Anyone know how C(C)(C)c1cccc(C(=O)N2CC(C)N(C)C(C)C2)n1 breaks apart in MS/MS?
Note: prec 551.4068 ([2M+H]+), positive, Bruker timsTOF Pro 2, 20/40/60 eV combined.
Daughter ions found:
30-100%: 276.2078 [C16H26N3O+]
5-30%: 205.1359; 219.1482 [C13H19N2O+]; 245.1640 [C15H21N2O+]; 258.1972 [C16H24N3+]
0-5%: 120.0802 [C8H10N+]; 148.0769 [C9H10NO+]
